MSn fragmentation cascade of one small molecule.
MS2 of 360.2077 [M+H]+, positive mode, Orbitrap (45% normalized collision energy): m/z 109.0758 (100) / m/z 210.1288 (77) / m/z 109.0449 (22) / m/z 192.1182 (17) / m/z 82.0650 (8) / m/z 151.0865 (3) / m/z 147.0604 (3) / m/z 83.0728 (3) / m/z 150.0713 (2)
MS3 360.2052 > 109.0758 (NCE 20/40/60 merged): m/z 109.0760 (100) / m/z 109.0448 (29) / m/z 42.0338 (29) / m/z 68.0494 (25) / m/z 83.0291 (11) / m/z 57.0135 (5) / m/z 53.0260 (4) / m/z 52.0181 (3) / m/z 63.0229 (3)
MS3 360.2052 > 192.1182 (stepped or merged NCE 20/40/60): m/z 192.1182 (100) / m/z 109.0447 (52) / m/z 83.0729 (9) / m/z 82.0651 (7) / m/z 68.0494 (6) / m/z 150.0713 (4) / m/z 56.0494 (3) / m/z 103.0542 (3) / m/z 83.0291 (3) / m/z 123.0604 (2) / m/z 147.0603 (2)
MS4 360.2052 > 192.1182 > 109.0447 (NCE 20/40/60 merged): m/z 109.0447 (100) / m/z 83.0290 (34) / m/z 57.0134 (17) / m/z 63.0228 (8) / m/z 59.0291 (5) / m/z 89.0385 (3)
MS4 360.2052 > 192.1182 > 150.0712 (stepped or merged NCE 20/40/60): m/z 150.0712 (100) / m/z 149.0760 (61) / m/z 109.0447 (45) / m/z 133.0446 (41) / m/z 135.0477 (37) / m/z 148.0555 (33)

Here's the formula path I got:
C20H27FN3O2+ -(C14H18FNO2)-> C6H9N2+
C20H27FN3O2+ -(C8H12N2O2)-> C12H15FN+ -(C5H9N)-> C7H6F+
C20H27FN3O2+ -(C8H12N2O2)-> C12H15FN+ -(C3H6)-> C9H9FN+
What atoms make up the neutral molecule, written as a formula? C20H26FN3O2. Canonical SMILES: Cc1n[nH]c(C)c1CCC(=O)N1CCC(CO)(Cc2ccc(F)cc2)C1.
